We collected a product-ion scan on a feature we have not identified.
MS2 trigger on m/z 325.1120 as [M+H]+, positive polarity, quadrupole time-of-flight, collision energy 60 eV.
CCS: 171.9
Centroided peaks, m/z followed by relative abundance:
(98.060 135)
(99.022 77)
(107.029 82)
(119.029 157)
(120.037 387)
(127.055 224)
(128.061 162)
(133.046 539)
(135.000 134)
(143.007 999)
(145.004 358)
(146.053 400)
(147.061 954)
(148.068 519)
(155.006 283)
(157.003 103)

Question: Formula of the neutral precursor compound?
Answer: C16H18ClFN2O2
Question: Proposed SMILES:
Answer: Fc1ccc(C2(CNC(=O)C3CCNC(=O)C3)CC2)c(Cl)c1
Question: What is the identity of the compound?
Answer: N-{[1-(2-chloro-4-fluorophenyl)cyclopropyl]methyl}-2-oxopiperidine-4-carboxamide
